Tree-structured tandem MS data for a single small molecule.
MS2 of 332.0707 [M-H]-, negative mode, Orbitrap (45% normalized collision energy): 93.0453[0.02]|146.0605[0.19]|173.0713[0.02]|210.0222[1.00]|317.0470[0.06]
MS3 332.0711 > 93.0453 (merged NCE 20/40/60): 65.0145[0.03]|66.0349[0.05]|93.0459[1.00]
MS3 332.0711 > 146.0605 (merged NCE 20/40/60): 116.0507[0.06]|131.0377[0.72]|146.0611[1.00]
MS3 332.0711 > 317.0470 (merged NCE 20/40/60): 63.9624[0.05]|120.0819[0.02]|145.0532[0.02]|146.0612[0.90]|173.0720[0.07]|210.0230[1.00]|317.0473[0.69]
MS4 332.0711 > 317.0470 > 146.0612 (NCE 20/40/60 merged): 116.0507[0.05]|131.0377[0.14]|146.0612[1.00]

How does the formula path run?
C15H14N3O4S- -(C10H9NO4S)-> C5H5N2-
C15H14N3O4S- -(C6H6N2O3S)-> C9H8NO-
C15H14N3O4S- -(CH3)-> C14H11N3O4S- -(C5H3N2O3S)-> C9H8NO-
1. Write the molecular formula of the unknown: C15H15N3O4S
2. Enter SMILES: c1cc2c(cc1S(=O)(=O)Nc1ccc(OC)nc1)CC(=O)N2C
